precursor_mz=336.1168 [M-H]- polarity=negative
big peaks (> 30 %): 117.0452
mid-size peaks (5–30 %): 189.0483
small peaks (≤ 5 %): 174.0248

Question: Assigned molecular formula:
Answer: C19H19N3OS
Question: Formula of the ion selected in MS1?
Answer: C19H18N3OS-
Question: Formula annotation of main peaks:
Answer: 189.0483 C10H9N2S-
Question: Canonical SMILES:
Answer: Cc1cccc(NC(=O)Cc2csc(Nc3ccccc3)n2)c1C
Question: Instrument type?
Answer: Orbitrap ID-X
Question: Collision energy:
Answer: NCE 60
